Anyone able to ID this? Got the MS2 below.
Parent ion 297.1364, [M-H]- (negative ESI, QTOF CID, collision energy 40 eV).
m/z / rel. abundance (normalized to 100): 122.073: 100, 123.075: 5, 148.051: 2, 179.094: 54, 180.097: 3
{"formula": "C16H18N4O2", "smiles": "O=C(Cc1ccccc1)NCC(=O)Nc1cc(C2CC2)n[nH]1", "name": "N-{[(3-cyclopropyl-1H-pyrazol-5-yl)carbamoyl]methyl}-2-phenylacetamide"}
